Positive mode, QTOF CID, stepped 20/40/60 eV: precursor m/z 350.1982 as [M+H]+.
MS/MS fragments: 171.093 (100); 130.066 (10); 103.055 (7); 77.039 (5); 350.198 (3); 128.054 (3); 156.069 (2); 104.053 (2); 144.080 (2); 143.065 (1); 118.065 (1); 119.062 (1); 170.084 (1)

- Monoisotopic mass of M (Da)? 349.1903
- Which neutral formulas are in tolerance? C17H32FNOS2 (0.0 ppm), C20H23N5O (+1.9 ppm), C16H28FNO6 (+2.5 ppm), C19H28ClN3O (-3.3 ppm), C20H28FNOS (+9.6 ppm); 29 CHNOPSFCl formulas within 10 ppm
- Composition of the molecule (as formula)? C20H23N5O
- Assign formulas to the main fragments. 171.093 C11H11N2+; 130.066 C9H8N+; 77.039 C6H5+
- In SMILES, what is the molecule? Cc1nn(-c2ccccc2)cc1CNc1cccnc1N1CCOCC1
- Molecule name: N-[(3-methyl-1-phenyl-1H-pyrazol-4-yl)methyl]-2-(morpholin-4-yl)pyridin-3-amine
